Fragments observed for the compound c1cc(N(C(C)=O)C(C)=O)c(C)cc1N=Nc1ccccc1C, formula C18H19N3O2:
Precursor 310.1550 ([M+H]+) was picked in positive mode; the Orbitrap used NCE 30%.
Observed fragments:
268.145 (100, C16H18N3O+), 227.118 (10), 226.134 (11, C14H16N3+), 209.108 (21, C14H13N2+), 175.087 (15), 148.076 (33, C9H10NO+), 121.076 (15, C7H9N2+), 109.065 (16), 107.049 (10), 106.065 (10), 94.065 (8), 91.054 (19, C7H7+)
